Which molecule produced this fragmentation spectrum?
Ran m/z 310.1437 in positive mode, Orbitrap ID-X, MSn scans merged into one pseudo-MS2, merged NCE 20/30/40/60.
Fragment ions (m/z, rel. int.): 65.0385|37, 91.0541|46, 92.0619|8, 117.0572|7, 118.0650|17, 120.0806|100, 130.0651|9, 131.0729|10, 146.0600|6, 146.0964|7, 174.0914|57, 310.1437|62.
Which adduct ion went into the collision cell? [M+H]+. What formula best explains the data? C19H19NO3. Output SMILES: Cc1ccc(OC(=O)C2CC(=O)N(c3ccc(C)cc3)C2)cc1.
